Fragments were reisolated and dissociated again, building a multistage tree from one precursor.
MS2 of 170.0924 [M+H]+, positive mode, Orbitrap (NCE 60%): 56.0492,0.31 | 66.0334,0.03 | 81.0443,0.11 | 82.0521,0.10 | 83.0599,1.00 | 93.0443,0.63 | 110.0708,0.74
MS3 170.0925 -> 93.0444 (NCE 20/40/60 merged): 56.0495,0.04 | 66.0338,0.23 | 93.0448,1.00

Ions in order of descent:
C7H12N3O2+ -(C2H7NO2)-> C5H5N2+
- Elemental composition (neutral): C7H11N3O2
- Identify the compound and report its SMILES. COC(=O)C(N)Cc1cnc[nH]1
- So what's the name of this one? Histidine methyl ester
